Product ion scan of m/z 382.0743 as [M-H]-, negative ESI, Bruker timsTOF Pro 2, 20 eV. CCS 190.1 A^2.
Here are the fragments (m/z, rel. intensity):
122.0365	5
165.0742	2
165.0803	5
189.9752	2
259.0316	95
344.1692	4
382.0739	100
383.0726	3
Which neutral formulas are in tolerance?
C15H18ClN5O3S (-0.8 ppm), C12H18F5NO5S (-2.6 ppm), C10H22ClNO12 (-3.9 ppm), C13H14F5N5OS (-6.1 ppm); 158 CHNOPSFCl formulas within 10 ppm
Which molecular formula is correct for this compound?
C15H18ClN5O3S
Annotated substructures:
amide; sulfonamide; benzene ring; piperazine; aryl chloride
In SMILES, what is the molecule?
c1ccc(Cl)c(S(=O)(=O)N2CCN(C(=O)CCc3nnc[nH]3)CC2)c1
